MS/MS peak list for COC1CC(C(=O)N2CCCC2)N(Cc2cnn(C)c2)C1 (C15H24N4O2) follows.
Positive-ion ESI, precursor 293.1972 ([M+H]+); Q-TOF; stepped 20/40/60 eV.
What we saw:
above 30% of base peak: 95.0607 [C5H7N2+]. 5-30%: 293.1983 [C15H25N4O2+] / 194.1294 [C10H16N3O+] / 197.1295 [C10H17N2O2+] / 211.1454 [C11H19N2O2+]. below 5%: 84.0812 [C5H10N+] / 98.0606 [C5H8NO+].
